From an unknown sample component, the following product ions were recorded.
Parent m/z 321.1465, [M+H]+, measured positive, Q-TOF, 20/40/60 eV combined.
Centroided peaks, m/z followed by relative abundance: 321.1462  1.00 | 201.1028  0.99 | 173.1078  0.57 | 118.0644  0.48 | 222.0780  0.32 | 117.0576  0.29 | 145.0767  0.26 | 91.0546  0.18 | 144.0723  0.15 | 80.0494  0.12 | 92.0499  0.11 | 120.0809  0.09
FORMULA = C17H16N6O
SMILES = N#Cc1cnc(NC2CC(=O)N(C3CC3)C2c2cccnc2)cn1
NAME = 5-{[(2S,3R)-1-cyclopropyl-5-oxo-2-(pyridin-3-yl)pyrrolidin-3-yl]amino}pyrazine-2-carbonitrile
